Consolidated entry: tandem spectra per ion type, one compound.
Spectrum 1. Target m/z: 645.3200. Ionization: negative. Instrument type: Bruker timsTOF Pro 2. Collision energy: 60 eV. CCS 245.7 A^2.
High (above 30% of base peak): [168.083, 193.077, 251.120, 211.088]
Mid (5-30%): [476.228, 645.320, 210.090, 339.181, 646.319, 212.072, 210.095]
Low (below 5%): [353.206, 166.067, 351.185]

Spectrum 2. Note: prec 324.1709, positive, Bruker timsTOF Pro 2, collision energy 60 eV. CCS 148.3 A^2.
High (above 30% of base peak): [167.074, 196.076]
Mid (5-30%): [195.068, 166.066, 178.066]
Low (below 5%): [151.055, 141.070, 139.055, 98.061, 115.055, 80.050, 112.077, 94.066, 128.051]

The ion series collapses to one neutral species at 323.1636 from 645.3200 as [2M-H]-, 323.1636 from 324.1709 as [M+H]+.
formula	C19H21N3O2
fragments	from the [2M-H]- precursor, 251.120 C16H15N2O-; 212.072 C13H10NO2-; 211.088 C13H11N2O-; 193.077 C13H9N2-; 168.083 C12H10N-
name	N-{5-oxa-2-azaspiro[3.4]octan-7-yl}-2-(phenylamino)benzamide
smiles	O=C(NC1COC2(CNC2)C1)c1ccccc1Nc1ccccc1
